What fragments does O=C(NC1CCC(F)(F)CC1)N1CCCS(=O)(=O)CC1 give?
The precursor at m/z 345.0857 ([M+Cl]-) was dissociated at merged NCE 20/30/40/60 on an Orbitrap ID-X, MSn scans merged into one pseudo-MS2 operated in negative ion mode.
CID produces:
strong (>30%): 63.9623 [O2S-] 345.0852
medium (5-30%): 64.9701 [HO2S-] 148.0433 [C5H10NO2S-] 280.9835 309.1083 [C12H19F2N2O3S-]
